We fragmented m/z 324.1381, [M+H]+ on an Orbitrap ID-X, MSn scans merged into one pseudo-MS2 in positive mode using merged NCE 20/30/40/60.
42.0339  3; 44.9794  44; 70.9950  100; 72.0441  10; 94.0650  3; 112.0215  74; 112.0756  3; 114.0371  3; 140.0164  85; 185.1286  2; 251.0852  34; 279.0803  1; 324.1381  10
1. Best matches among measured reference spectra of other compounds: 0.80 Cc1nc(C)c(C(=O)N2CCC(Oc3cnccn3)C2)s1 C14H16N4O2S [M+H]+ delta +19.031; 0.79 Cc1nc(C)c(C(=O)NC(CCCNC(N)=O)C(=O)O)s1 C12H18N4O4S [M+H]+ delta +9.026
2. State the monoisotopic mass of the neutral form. 323.1304
3. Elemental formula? C15H21N3O3S
4. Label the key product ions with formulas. 251.0852 C12H15N2O2S+, 140.0164 C6H6NOS+, 114.0371 C5H8NS+, 112.0215 C5H6NS+, 72.0441 C3H6NO+
5. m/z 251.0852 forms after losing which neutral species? C3H7NO
6. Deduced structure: Cc1nc(C)c(C(=O)N2C(C(=O)N(C)C)CC3OCCC32)s1
